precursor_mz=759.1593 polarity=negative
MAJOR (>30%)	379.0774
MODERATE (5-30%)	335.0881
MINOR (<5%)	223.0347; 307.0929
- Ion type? [2M-H]-
- Elemental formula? C17H17FN2O5S
- Elucidated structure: Cc1csc(Oc2ccc(NC(=O)C3CC(C)C(C(=O)O)O3)cc2F)n1
- Instrument: Bruker timsTOF Pro 2
- Energy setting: stepped 20/40/60 eV
- Collision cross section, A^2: 270.8
